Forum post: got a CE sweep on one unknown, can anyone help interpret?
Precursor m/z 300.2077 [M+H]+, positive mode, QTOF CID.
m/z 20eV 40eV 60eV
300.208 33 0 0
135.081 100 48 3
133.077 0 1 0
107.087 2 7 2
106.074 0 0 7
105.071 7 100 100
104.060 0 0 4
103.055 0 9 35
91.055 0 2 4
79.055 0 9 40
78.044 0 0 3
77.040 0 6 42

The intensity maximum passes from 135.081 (C9H11O+) at low energy to 105.071 (C8H9+) at high energy.
Question: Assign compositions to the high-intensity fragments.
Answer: 135.081 C9H11O+; 105.071 C8H9+; 103.055 C8H7+; 79.055 C6H7+; 77.040 C6H5+
Question: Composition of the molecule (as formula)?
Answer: C18H25N3O
Question: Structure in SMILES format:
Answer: COc1ccc(C)cc1CN1CCC(c2ccnn2C)CC1
